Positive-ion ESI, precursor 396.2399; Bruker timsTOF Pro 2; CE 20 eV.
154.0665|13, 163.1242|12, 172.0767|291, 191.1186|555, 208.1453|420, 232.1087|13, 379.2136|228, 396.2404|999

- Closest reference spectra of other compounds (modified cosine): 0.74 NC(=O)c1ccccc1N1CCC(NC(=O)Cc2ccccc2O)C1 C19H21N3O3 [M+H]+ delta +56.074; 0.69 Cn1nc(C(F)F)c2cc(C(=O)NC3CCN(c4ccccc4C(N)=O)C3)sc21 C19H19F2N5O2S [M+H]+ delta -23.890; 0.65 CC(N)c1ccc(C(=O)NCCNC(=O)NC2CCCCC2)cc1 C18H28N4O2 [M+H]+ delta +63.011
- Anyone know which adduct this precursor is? [M+H]+
- Monoisotopic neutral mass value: 395.2321
- Possible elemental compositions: C19H38FNO2S2 (-0.4 ppm), C22H29N5O2 (+1.3 ppm), C20H39Cl2NO2 (-8.0 ppm); 35 CHNOPSFCl formulas within 10 ppm
- Suggest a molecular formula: C22H29N5O2
- SMILES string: CC(C)Cn1ncc(C(=O)NC2CCN(c3ccccc3C(N)=O)C2)c1C1CC1
